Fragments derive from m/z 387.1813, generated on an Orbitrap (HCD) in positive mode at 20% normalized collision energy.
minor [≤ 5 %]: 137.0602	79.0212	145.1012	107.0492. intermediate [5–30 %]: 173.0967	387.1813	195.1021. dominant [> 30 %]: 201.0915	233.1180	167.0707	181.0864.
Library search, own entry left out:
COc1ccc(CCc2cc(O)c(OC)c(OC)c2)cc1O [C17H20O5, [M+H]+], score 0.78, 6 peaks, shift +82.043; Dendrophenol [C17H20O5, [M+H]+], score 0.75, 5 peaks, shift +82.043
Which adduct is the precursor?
[M+H-H2O]+
Mass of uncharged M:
404.1835
What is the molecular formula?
C22H28O7
Determine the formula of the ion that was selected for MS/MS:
C22H27O6+
Identify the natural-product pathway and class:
Shikimates and Phenylpropanoids / Lignans / Furanoid lignans
Please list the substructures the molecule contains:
phenol, methoxy, benzene ring
Enter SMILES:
COc1cc(C2OC(c3cc(OC)c(O)c(OC)c3)C(C)C2C)cc(OC)c1O
Which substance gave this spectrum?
Fragransin B2
